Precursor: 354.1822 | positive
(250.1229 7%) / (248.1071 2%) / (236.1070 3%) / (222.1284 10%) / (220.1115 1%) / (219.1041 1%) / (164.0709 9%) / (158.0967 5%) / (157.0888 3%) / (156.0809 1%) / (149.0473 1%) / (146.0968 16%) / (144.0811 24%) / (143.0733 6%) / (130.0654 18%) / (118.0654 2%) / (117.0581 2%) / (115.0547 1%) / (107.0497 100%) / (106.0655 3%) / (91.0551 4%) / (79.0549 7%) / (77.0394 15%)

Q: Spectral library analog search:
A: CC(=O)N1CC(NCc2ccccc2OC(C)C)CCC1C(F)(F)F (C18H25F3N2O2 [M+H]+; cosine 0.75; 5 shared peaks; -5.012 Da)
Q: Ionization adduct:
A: [M+H]+
Q: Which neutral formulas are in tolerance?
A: C17H24FN3O4 (-0.5 ppm), C12H25ClFN7O2 (+2.0 ppm), C20H23N3O3 (+2.8 ppm), C12H27N5O5S (+4.6 ppm), C17H25ClFN5 (-9.4 ppm); 45 CHNOPSFCl formulas within 10 ppm
Q: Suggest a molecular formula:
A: C20H23N3O3
Q: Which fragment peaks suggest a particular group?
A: 91.0551 = benzyl/tropylium, 77.0394 = phenyl
Q: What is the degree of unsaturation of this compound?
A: 11
Q: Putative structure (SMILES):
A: CC1CC(C(N)=O)c2ccccc2N1Cc1cccc(OCC(N)=O)c1
Q: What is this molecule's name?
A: 1-{[3-(carbamoylmethoxy)phenyl]methyl}-2-methyl-1,2,3,4-tetrahydroquinoline-4-carboxamide
Q: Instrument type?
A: Bruker timsTOF Pro 2
Q: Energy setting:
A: 60 eV
Q: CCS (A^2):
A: 178.1
